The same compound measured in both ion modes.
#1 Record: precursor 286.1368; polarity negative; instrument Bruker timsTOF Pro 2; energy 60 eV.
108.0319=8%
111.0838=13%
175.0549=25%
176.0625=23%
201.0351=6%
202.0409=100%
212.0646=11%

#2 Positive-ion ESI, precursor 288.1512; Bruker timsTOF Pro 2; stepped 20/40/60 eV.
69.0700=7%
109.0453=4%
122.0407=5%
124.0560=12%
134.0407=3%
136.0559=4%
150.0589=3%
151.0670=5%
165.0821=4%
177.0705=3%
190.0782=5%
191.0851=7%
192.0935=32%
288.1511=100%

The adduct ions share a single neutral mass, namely 287.1441 from 286.1368 as [M-H]-; 287.1439 from 288.1512 as [M+H]+.
FORMULA	C16H18FN3O
FRAGMENTS	from the [M-H]- precursor, 212.0646 C12H7FN3-; 176.0625 C9H7FN3-; 108.0319 C5H4N2O-
SMILES	Cn1cnc(-c2ccc(F)cc2)c1NC(=O)C1CCCC1
NAME	N-[4-(4-fluorophenyl)-1-methyl-1H-imidazol-5-yl]cyclopentanecarboxamide
